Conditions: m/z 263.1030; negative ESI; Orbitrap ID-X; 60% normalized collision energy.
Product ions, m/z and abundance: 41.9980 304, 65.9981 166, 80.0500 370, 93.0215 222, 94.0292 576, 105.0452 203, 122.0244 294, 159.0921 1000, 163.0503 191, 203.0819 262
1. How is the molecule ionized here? [M-H]-
2. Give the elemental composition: C13H16N2O4
3. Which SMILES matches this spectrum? COc1ccnc(C(=O)NC(CC2CC2)C(=O)O)c1
